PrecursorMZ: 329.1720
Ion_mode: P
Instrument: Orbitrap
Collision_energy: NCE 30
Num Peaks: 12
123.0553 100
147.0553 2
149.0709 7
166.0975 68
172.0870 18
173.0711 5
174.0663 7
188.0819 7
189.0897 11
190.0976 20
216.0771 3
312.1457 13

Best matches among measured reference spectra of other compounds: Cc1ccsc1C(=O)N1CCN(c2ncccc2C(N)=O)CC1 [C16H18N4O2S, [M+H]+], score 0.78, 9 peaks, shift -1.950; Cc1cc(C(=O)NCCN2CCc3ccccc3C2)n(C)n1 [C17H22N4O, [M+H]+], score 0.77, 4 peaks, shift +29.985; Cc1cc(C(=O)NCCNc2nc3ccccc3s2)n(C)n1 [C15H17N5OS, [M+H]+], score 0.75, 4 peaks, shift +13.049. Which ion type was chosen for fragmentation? [M+H]+. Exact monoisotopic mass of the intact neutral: 328.1648. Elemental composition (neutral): C16H20N6O2. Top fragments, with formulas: 312.1457 C16H18N5O2+; 190.0976 C10H12N3O+; 189.0897 C10H11N3O+; 174.0663 C9H8N3O+; 172.0870 C10H10N3+; 166.0975 C8H12N3O+; 149.0709 C8H9N2O+; 123.0553 C6H7N2O+. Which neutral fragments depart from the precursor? H3N (ammonia) to 312.1457. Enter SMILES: Cc1cc(C(=O)N2CCN(c3ncccc3C(N)=O)CC2)n(C)n1.
